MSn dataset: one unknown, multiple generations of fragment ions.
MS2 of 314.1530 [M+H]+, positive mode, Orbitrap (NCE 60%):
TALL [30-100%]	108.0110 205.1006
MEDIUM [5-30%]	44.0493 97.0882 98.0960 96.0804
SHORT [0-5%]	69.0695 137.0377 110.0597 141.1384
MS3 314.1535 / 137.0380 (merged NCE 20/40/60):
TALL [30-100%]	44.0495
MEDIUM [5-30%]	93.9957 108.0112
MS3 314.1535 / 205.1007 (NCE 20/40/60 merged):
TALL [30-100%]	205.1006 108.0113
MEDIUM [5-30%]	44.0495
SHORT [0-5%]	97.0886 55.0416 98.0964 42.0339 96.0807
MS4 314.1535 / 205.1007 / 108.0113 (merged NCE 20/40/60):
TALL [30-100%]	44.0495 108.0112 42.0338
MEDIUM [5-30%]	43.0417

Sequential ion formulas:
C14H24N3O3S+, minus C11H15NO gives C3H9N2O2S+
C14H24N3O3S+, minus C6H7NO gives C8H17N2O2S+, minus C6H11N gives C2H6NO2S+
FORMULA: C14H23N3O3S
SMILES: Cc1cccnc1OCC1CCN(S(=O)(=O)N(C)C)CC1
